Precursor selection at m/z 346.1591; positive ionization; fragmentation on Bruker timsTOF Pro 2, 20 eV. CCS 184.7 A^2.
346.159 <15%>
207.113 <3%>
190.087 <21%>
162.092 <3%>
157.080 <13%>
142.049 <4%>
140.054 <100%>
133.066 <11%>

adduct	[M+H]+
formula	C18H23N3O2S
rdbe	9
smiles	CCC(C)(NC(=O)CNC(=O)c1cc(C)cc(C)c1)c1nccs1
